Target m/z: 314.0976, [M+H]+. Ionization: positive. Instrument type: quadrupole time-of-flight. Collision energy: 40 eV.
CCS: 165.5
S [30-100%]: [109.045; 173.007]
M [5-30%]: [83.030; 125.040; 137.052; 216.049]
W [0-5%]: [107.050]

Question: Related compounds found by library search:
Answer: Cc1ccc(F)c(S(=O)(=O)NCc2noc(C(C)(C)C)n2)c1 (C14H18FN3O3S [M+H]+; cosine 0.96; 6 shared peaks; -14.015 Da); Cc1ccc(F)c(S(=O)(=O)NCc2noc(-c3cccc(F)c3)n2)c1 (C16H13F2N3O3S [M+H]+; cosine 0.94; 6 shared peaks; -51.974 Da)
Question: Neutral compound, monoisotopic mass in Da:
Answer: 313.0896
Question: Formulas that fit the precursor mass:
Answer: C15H20ClNO2S (0.0 ppm), C10H17F2N3O4S (-1.5 ppm), C13H16FN3O3S (+2.2 ppm), C15H17ClFNO3 (+7.1 ppm); 52 CHNOPSFCl formulas within 10 ppm
Question: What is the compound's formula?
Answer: C13H16FN3O3S
Question: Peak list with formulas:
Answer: 216.049 C9H11FNO2S+; 173.007 C7H6FO2S+; 109.045 C7H6F+
Question: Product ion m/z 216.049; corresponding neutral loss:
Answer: C4H6N2O
Question: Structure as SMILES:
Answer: CCc1noc(CN(C)S(=O)(=O)c2cc(C)ccc2F)n1
